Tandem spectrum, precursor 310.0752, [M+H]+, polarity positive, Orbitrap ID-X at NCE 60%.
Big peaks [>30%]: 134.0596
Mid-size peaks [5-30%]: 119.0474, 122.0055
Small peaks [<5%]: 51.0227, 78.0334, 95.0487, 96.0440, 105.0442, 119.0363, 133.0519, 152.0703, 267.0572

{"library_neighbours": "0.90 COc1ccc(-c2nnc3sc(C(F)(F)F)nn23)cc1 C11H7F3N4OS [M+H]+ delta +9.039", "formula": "C15H11N5OS", "fragments": "78.0334 C5H4N+", "rdbe": "13", "groups": "methoxy; benzene ring; pyridine", "smiles": "COc1cccc(-c2nnc3sc(-c4cccnc4)nn23)c1"}
